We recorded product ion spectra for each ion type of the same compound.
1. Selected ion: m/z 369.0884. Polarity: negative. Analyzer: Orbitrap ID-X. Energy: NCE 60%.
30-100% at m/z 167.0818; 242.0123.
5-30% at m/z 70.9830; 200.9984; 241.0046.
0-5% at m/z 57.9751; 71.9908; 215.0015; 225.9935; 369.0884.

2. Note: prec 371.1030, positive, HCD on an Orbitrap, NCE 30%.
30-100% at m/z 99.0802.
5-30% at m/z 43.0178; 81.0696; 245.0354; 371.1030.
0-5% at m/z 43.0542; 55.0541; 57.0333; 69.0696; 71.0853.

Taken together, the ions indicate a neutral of 370.0957 from 369.0884 as [M-H]-, 370.0957 from 371.1030 as [M+H]+.
Q: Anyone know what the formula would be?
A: C17H17F3N2O2S
Q: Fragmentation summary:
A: from the [M+H]+ precursor, 245.0354 C10H8F3N2S+; 99.0802 C6H11O+; 81.0696 C6H9+; 69.0696 C5H9+; 43.0178 C2H3O+
Q: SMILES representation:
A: CC1(C(=O)Nc2nc(-c3cccc(C(F)(F)F)c3)cs2)CCOCC1
